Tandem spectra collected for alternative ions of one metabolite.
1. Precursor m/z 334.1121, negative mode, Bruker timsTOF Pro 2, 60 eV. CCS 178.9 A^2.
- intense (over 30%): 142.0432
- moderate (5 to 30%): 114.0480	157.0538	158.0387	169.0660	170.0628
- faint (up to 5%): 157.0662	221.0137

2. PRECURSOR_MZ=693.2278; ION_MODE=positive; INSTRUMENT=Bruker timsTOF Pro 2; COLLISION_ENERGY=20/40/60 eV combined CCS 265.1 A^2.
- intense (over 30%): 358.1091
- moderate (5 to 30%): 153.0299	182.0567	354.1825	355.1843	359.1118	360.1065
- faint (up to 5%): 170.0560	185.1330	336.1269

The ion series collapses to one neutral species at 335.1194 from 334.1121 as [M-H]-; 335.1193 from 693.2278 as [2M+Na]+.
What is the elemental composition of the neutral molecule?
C17H21NO4S
Main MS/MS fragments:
from the [M-H]- precursor, 142.0432 C10H6O-; 114.0480 C9H6-
Structure, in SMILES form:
COc1ccc(S(=O)(=O)NC2CCCCC2O)c2ccccc12
Structure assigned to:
N-[(1S,2S)-2-hydroxycyclohexyl]-4-methoxynaphthalene-1-sulfonamide
